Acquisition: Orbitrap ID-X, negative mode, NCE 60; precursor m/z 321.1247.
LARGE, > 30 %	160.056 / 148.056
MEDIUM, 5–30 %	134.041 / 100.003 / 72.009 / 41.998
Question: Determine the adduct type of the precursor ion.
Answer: [M-H]-
Question: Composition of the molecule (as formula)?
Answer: C16H19FN2O4
Question: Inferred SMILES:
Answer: CC(C)(C)OC(=O)NC(Cc1c[nH]c2ccc(F)cc12)C(=O)O
